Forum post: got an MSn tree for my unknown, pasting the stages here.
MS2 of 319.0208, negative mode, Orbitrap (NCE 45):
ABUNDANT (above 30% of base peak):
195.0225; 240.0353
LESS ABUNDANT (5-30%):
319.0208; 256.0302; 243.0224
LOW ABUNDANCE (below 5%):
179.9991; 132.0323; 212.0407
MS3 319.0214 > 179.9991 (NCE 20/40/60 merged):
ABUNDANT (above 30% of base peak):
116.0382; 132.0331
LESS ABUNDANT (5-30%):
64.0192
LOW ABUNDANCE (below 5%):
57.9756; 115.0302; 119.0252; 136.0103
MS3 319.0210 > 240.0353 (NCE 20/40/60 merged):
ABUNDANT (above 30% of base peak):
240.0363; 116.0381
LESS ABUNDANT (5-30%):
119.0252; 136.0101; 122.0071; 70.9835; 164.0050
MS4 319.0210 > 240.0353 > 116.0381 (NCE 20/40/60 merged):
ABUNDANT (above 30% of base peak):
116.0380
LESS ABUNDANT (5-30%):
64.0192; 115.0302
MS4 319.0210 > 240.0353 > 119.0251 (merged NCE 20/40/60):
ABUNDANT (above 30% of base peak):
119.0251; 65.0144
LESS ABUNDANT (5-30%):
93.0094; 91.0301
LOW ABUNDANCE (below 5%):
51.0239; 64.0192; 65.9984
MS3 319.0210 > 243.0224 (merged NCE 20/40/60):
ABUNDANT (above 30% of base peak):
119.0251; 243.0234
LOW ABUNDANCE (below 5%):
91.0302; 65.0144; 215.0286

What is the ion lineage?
C14H11N2O3S2- -(CH3O2S)-> C13H8N2OS-
1. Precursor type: [M-H]-
2. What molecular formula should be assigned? C14H12N2O3S2
3. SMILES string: CS(=O)(=O)c1ccc(Nc2nc(-c3ccoc3)cs2)cc1
